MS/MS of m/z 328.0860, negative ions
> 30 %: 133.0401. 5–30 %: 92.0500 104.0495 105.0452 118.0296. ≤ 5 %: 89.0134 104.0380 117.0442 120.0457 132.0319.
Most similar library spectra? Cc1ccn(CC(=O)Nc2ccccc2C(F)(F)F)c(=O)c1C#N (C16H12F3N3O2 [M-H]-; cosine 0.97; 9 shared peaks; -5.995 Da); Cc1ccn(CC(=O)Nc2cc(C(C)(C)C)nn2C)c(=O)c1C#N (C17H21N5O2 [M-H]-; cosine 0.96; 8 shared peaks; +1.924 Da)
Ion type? [M-H]-
Which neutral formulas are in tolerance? C14H19NO6S (-0.1 ppm), C17H16ClN3O2 (+0.5 ppm), C15H12F5N3 (-5.7 ppm), C12H22ClFNO4P (-8.0 ppm); 60 CHNOPSFCl formulas within 10 ppm
Give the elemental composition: C17H16ClN3O2
Parent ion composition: C17H15ClN3O2-
Best-matching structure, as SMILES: Cc1cc(C)c(NC(=O)Cn2ccc(C)c(C#N)c2=O)c(Cl)c1
Which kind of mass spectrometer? Bruker timsTOF Pro 2
Which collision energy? 60 eV
CCS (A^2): 190.7
